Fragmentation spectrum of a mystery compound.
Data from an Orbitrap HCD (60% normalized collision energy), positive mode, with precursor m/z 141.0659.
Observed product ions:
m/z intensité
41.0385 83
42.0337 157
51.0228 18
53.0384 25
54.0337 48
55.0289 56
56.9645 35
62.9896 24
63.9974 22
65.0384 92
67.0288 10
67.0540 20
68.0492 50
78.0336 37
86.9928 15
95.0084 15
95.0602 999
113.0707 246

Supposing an [M+H]+ ion, M works out to 141.0659 - 1.0073 = 140.0586 Da.
Single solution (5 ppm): C6H8N2O2, +0.3 ppm, RDBE 4.
Assign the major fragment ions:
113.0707 C5H9N2O+, loss of carbon monoxide (CO)
95.0602 C5H7N2+, loss of formic acid (or H2O + CO) (CH2O2)
78.0336 C5H4N+, loss of CH5NO2
Pieces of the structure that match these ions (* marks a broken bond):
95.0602 *Cc1cc(C)[nH]n1
Final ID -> Cc1cc(CC(=O)O)n[nH]1 | C6H8N2O2
